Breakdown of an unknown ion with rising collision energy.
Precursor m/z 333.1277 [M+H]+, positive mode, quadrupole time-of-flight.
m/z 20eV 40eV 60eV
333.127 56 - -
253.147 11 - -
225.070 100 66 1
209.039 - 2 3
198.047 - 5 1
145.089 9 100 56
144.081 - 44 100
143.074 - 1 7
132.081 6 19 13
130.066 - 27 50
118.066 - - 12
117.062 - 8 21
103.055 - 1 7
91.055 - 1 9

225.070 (C10H13N2O2S+) is most intense at low collision energy but is overtaken by 144.081 (C10H10N+) at high collision energy.
fragments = 253.147 C17H19NO+, 225.070 C10H13N2O2S+, 145.089 C10H11N+, 144.081 C10H10N+, 132.081 C9H10N+, 130.066 C9H8N+, 118.066 C8H8N+
formula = C17H20N2O3S
smiles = Cc1ccc(OCCN2CCc3cc(S(N)(=O)=O)ccc32)cc1
